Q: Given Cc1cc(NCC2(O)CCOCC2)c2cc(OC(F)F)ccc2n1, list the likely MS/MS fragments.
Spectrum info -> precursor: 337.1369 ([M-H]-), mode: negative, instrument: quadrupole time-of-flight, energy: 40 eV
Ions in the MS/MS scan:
187.0881 100 C11H11N2O-
237.0859 29 C12H11F2N2O-
223.0682 25 C14H8FN2-
160.0568 20 C10H7FN-
208.0577 18 C11H8F2NO-
169.0770 12 C11H9N2-
189.0842 12
172.0634 11 C10H8N2O-
173.0715 11 C10H9N2O-
171.0690 10 C11H9NO-
140.0512 10
158.0605 7 C10H8NO-
175.0677 6 C10H8FN2-
289.1151 4 C16H15F2N2O-
155.0607 4 C10H7N2-
158.0666 3
188.0966 2
Ion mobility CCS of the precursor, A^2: 180.3
